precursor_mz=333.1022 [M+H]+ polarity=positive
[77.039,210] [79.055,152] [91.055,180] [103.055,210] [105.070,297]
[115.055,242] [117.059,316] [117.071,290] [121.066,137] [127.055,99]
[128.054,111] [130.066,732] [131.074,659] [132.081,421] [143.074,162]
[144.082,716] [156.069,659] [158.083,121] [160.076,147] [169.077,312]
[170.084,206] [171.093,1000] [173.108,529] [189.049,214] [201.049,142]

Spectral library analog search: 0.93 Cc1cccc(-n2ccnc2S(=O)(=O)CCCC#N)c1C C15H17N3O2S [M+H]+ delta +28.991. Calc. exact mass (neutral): 332.0943. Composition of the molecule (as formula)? C15H16N4O3S. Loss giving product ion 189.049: C5H8N2O3. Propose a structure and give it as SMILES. Cc1nc(CS(=O)(=O)c2nccn2-c2cccc(C)c2C)no1. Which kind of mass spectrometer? Bruker timsTOF Pro 2. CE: 60 eV. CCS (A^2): 170.6.
